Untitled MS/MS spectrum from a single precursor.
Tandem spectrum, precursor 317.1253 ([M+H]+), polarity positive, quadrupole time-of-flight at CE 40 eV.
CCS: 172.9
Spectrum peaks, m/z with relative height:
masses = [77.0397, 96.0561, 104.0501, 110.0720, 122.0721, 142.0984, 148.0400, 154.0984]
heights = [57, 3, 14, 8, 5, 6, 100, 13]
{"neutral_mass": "316.1172", "precursor_ion": "C15H17N4O4+", "formula": "C15H16N4O4", "rdbe": "10", "smiles": "COCCn1ccc(NC(=O)Cn2c(=O)oc3ccccc32)n1"}
